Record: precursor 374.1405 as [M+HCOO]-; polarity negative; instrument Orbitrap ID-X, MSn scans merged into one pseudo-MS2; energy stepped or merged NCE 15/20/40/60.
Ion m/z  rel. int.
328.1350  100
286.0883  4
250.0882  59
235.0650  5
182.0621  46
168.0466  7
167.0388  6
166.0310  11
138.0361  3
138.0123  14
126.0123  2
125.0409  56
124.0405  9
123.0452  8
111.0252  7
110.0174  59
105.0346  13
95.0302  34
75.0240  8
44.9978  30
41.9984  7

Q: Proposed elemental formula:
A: C19H20FNO3
Q: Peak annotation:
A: 328.1350 C19H19FNO3-, 250.0882 C13H13FNO3-, 182.0621 C9H9FNO2-, 125.0409 C7H6FO-, 110.0174 C6H3FO-
Q: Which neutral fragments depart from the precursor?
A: CH2O2 (formic acid from the adduct) to 328.1350
Q: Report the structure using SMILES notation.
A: C1CC1C(O)(CNC(=O)c1ccc(OC)c(F)c1)c1ccccc1
Q: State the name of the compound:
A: N-(2-cyclopropyl-2-hydroxy-2-phenylethyl)-3-fluoro-4-methoxybenzamide
